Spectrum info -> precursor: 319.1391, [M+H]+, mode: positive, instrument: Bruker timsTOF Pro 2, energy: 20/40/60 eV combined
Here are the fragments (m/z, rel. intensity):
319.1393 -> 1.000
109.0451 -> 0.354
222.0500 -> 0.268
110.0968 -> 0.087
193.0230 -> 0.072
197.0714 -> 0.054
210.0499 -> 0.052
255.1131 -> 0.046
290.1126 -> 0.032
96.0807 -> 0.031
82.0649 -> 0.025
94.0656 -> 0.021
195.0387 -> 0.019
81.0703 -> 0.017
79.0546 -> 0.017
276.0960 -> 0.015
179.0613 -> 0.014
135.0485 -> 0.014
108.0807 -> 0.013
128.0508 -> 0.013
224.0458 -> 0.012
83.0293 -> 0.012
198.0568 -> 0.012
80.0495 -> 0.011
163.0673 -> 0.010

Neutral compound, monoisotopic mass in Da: 318.1314. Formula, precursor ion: C16H20FN4S+. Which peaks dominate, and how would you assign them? 222.0500 C10H9FN3S+, 210.0499 C9H9FN3S+, 193.0230 C9H6FN2S+, 110.0968 C7H12N+, 109.0451 C7H6F+. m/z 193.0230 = C9H6FN2S+. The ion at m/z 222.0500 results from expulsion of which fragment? C6H11N. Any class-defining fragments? 109.0451 = fluorobenzyl. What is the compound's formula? C16H19FN4S. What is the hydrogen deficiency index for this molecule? 9. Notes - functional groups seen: secondary amine, aniline nitrogen, benzene ring, pyrrolidine, aryl fluoride. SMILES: Fc1ccc(Cc2nnc(N3CCC4(CCNC4)C3)s2)cc1.
